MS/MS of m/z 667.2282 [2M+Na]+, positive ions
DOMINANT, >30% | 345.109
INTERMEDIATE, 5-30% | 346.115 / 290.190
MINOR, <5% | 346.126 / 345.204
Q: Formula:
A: C15H19ClN4O2
Q: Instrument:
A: Bruker timsTOF Pro 2
Q: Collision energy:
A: 20 eV
Q: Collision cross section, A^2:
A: 257.1
